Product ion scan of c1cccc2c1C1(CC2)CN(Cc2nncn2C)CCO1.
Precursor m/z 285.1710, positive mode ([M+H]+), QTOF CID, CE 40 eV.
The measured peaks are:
74.061 (3, C3H8NO+), 91.055 (2, C7H7+), 117.070 (5, C9H9+), 127.055 (4, C10H7+), 128.062 (15, C10H8+), 129.070 (100, C10H9+), 131.086 (18, C10H11+), 156.082 (5, C11H10N+), 157.089 (6, C11H11N+), 158.097 (10, C11H12N+), 159.104 (4, C11H13N+), 172.112 (2, C12H14N+), 184.113 (3, C13H14N+), 202.123 (42, C13H16NO+)
